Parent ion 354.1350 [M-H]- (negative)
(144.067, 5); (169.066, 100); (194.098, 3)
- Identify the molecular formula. C20H21NO5
- Fragment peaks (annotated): 194.098 C14H12N-, 169.066 C12H9O-, 144.067 C6H10NO3-
- In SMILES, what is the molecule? C1COCC(CC(=O)O)N1C(=O)COc1ccccc1-c1ccccc1
- MS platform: Bruker timsTOF Pro 2
- Which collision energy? 40 eV
- CCS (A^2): 189.8
